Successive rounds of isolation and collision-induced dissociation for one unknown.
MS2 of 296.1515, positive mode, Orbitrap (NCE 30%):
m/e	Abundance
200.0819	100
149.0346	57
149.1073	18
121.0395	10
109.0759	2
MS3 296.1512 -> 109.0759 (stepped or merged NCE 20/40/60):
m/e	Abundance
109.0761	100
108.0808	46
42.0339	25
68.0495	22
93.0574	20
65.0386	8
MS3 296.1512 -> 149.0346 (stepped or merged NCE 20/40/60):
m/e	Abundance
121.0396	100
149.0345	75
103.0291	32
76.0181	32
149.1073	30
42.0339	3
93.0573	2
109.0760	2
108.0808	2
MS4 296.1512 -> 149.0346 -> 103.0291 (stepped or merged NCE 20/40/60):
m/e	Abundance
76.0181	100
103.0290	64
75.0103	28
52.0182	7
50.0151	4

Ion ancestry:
C16H18N5O+ -(C10H9N3O)-> C6H9N2+
Adduct	[M+H]+
Formula	C16H17N5O
Smiles	Cc1n[nH]c(C)c1C1CCCN1C(=O)c1ccc(C#N)cn1
